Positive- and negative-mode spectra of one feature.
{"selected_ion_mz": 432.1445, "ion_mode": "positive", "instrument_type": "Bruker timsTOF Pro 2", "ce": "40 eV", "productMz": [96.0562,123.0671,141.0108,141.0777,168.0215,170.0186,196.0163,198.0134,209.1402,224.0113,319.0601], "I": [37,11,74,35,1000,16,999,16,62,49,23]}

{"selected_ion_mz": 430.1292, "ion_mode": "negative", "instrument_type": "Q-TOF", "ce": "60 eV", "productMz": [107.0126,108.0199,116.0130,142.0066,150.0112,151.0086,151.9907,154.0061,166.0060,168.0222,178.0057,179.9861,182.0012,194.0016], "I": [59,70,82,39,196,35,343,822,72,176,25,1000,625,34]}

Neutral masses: 431.1372 from 432.1445 as [M+H]+; 431.1365 from 430.1292 as [M-H]-.
{"formula": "C20H22ClN5O4", "fragments": "from the [M+H]+ precursor, 224.0113 C10H7ClNO3+; 209.1402 C10H17N4O+; 196.0163 C9H7ClNO2+; 168.0215 C8H7ClNO+; 141.0108 C7H6ClO+", "name": "2-{4-[2-(6-chloro-3-oxo-3,4-dihydro-2H-1,4-benzoxazin-4-yl)acetamido]-1H-pyrazol-1-yl}-N-cyclopentylacetamide", "smiles": "O=C(CN1C(=O)COc2ccc(Cl)cc21)Nc1cnn(CC(=O)NC2CCCC2)c1"}
